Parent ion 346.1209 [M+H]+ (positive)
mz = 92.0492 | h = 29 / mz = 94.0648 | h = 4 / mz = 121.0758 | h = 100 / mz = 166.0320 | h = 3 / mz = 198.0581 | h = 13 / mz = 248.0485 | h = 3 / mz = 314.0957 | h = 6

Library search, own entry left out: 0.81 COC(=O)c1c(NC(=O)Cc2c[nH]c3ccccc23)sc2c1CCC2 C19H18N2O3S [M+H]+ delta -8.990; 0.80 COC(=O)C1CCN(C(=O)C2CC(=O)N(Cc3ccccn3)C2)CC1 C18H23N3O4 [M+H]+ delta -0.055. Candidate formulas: C18H12FN7 (-0.6 ppm), C9H23N5O5S2 (-1.3 ppm), C17H19N3O3S (-3.2 ppm), C9H17F6N3O4 (+3.8 ppm), C14H21Cl2N5O (+3.8 ppm); 35 CHNOPSFCl formulas within 5 ppm. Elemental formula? C17H19N3O3S. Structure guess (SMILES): COC(=O)c1c(NC(=O)CNCc2cccnc2)sc2c1CCC2. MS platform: Orbitrap ID-X. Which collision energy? NCE 30%.
